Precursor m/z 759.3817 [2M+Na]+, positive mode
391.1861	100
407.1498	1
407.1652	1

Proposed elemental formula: C19H24N6O2
MS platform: Bruker timsTOF Pro 2
Collision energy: 40 eV
Collision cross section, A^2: 260.8
